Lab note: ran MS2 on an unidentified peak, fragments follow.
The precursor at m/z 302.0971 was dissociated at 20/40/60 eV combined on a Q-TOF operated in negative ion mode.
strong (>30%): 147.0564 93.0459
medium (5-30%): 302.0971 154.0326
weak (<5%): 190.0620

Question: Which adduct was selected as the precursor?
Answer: [M-H]-
Question: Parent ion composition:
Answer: C15H16N3O2S-
Question: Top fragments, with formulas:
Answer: 154.0326 C7H8NOS-, 147.0564 C8H7N2O-, 93.0459 C5H5N2-
Question: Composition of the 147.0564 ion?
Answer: C8H7N2O-
Question: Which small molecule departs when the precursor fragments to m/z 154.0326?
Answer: C8H8N2O
Question: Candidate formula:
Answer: C15H17N3O2S
Question: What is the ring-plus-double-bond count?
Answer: 9
Question: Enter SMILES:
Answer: CCc1ccsc1C(=O)NCCC(=O)Nc1ccncc1
Question: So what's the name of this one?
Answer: 3-[(3-ethylthiophen-2-yl)formamido]-N-(pyridin-4-yl)propanamide
